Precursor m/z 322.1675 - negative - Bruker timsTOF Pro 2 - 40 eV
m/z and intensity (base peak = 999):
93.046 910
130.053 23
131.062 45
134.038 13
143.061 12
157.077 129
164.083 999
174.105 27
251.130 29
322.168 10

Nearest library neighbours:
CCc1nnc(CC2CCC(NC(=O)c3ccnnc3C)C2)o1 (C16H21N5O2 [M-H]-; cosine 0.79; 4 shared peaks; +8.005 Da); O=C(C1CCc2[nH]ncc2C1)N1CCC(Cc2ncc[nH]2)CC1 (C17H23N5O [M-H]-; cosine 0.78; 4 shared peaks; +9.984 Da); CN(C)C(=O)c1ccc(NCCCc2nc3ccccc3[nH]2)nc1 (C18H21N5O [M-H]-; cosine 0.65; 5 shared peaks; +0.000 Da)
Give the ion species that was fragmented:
[M-H]-
Formula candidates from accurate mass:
C18H21N5O (+0.5 ppm), C14H26FNO6 (+1.1 ppm), C13H21F4N5 (+4.5 ppm), C12H23F2N5O3 (-6.6 ppm), C18H26FNOS (+8.9 ppm); 22 CHNOPSFCl formulas within 10 ppm
Neutral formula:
C18H21N5O
Interpreted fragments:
164.083 C8H10N3O-, 157.077 C10H9N2-, 131.062 C8H7N2-, 93.046 C5H5N2-
Loss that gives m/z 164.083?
C10H10N2
Functional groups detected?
amide; benzene ring; pyridine; imidazole
What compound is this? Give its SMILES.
CCNC(=O)c1ccc(NCCCc2nc3ccccc3[nH]2)nc1
Identity:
6-{[3-(1H-1,3-benzodiazol-2-yl)propyl]amino}-N-ethylpyridine-3-carboxamide
